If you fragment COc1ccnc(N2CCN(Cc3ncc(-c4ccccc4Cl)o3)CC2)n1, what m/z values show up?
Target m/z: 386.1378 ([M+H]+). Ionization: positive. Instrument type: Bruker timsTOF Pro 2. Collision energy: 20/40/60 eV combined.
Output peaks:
major, >30%: 386.138 [C19H21ClN5O2+], 207.125, 178.099, 152.083, 137.016
moderate, 5-30%: 192.022 [C10H7ClNO+], 126.067 [C5H8N3O+], 109.041 [C5H5N2O+]
minor, <5%: 82.066 [C5H8N+], 176.083, 150.067, 102.047, 138.067, 343.096 [C17H16ClN4O2+], 95.061 [C5H7N2+], 101.040, 138.995
Collision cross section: 192.3
